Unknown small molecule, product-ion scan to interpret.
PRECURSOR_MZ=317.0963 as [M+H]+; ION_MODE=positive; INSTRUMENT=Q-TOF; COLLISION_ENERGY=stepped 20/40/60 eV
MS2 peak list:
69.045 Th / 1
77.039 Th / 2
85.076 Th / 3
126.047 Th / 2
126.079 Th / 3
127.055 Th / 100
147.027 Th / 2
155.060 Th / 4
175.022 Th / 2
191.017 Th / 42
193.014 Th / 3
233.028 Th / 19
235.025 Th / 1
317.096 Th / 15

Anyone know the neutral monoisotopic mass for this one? 316.0882
Looking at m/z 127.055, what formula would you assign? C10H7+
Going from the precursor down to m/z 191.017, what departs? C6H10N2O
Marker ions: 77.039 = phenyl
So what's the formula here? C16H16N2O3S
Degree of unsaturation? 10
Can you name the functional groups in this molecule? benzene ring
Which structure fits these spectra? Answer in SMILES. CC(C)c1noc(CS(=O)(=O)c2ccc3ccccc3c2)n1
